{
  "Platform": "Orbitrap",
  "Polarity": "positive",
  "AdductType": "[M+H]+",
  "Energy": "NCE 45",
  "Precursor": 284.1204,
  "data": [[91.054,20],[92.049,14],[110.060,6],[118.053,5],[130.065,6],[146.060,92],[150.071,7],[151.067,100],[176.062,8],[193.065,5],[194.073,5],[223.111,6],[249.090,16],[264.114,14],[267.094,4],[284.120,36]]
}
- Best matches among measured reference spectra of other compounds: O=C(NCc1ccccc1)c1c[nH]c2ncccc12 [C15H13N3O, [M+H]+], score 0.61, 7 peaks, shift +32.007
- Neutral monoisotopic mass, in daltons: 283.1121
- Anyone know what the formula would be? C16H14FN3O
- Which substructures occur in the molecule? aniline nitrogen, benzene ring, pyrimidine
- Write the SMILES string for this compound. Cc1ccccc1-n1c(CF)nc2ccc(N)cc2c1=O
- Record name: afloqualone
